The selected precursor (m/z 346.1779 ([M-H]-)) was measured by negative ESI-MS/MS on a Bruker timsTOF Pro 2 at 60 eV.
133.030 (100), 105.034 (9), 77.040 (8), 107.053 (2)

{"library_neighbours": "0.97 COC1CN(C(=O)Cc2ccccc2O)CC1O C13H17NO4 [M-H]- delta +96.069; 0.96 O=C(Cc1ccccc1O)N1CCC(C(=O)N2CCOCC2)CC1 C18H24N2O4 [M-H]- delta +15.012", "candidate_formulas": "C18H25N3O4 (+1.9 ppm), C21H24F3N (-2.6 ppm), C16H30FN3S2 (-3.9 ppm), C16H22FN7O (-5.2 ppm); 35 CHNOPSFCl formulas within 10 ppm", "formula": "C18H25N3O4", "precursor_ion": "C18H24N3O4-", "smiles": "O=C(Cc1ccccc1O)N1CCN(C(=O)CN2CCOCC2)CC1"}
